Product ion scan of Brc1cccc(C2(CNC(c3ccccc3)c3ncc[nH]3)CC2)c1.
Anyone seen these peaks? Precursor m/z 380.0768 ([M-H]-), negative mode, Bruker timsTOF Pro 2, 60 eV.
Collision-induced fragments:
 mass/charge    INTENSITY
      78.920           94
     155.061           24
     156.070          100
     157.078           20
CCS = 188.9
